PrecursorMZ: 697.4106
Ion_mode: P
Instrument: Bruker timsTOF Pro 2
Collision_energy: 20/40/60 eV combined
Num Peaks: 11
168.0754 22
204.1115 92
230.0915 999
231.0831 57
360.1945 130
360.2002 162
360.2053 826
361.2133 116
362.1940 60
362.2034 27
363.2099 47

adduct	[2M+Na]+
formula	C16H27N5O3
precursor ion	C32H54N10NaO6+
fragments	360.2002 C16H27N5NaO3+, 204.1115 C9H15N3NaO+
smiles	CCc1n[nH]c(=O)c(CNC(=O)NCCN2CCOCC2)c1CC
name	3-[(5,6-diethyl-3-oxo-2,3-dihydropyridazin-4-yl)methyl]-1-[2-(morpholin-4-yl)ethyl]urea
